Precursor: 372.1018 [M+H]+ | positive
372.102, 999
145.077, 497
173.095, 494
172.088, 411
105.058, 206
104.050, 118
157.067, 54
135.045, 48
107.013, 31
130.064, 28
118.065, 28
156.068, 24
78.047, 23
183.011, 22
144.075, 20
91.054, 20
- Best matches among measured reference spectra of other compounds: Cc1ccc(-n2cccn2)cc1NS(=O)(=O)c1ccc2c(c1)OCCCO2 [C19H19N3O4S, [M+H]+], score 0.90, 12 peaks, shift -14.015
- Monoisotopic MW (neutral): 371.0940
- Formulas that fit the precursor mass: C18H17N3O4S (+1.5 ppm), C21H16F3NS (-2.8 ppm), C11H20ClFN5O4P (+5.3 ppm), C14H13N9O2S (+8.7 ppm), C21H19ClFNS (+9.3 ppm); 123 CHNOPSFCl formulas within 10 ppm
- MolecularFormula: C18H17N3O4S
- Which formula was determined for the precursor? C18H18N3O4S+
- Name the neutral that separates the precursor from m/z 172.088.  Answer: C8H8O4S
- Assigned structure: Cc1ccc(-n2cccn2)cc1NS(=O)(=O)c1ccc2c(c1)OCCO2
- Title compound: N-[2-methyl-5-(1H-pyrazol-1-yl)phenyl]-2,3-dihydro-1,4-benzodioxine-6-sulfonamide
- Instrument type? Bruker timsTOF Pro 2
- CE: 20/40/60 eV combined
- CCS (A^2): 187.8
